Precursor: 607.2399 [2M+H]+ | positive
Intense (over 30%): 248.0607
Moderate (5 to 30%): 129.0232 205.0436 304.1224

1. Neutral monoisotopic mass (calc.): 303.1154
2. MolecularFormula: C14H17N5OS
3. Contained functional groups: nitrile, thioether, benzene ring
4. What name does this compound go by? 3-{2-[(1-tert-butyl-1H-1,2,3,4-tetrazol-5-yl)sulfanyl]ethoxy}benzonitrile
5. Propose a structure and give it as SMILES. CC(C)(C)n1nnnc1SCCOc1cccc(C#N)c1
6. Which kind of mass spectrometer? Bruker timsTOF Pro 2
7. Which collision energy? 40 eV
8. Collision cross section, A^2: 236.8
